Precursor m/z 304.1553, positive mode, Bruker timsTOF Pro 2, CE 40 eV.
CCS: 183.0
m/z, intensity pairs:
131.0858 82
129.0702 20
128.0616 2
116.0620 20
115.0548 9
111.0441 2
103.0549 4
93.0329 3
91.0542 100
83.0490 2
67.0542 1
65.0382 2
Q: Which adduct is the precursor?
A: [M+H]+
Q: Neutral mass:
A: 303.1471
Q: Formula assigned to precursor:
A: C17H22NO4+
Q: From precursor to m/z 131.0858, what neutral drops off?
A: C7H11NO4
Q: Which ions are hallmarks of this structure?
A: 91.0542 = benzyl/tropylium
Q: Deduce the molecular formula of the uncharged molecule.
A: C17H21NO4
Q: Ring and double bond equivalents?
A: 8
Q: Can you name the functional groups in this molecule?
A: amide, alcohol, benzene ring
Q: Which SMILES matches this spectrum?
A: c1ccccc1C1CC(NC(=O)C2=CC(O)C(O)C(O)C2)C1
Q: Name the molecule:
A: (3R,4S,5R)-3,4,5-trihydroxy-N-[(1r,3r)-3-phenylcyclobutyl]cyclohex-1-ene-1-carboxamide
